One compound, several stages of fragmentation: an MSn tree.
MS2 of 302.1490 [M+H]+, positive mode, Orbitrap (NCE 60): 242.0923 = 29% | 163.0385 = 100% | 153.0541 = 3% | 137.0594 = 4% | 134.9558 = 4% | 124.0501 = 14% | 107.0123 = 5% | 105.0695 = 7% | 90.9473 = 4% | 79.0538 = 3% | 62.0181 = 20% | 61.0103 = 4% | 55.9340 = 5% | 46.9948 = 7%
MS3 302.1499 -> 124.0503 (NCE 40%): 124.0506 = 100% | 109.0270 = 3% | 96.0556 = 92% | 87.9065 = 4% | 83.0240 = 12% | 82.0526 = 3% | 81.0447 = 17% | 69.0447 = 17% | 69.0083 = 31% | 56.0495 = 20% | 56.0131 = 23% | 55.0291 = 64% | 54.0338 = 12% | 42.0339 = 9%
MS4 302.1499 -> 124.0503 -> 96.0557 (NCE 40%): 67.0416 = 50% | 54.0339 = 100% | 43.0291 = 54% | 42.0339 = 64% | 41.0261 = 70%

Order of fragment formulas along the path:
C16H20N3O3+ -(C11H14O2)-> C5H6N3O+ -(CO)-> C4H6N3+
Q: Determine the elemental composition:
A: C16H19N3O3
Q: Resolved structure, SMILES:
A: c1c(C(=O)Nc2cc(C)nn2C(C)C)ccc2c1OCCO2
